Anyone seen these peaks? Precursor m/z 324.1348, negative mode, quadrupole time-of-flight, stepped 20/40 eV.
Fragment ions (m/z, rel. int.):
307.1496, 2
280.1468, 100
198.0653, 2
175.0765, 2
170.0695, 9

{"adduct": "[M-H]-", "formula": "C18H19N3O3", "fragments": "280.1468 C17H18N3O-", "smiles": "O=C(CC1C=CCC1)NCc1cccc(-n2ccc(C(=O)O)n2)c1"}
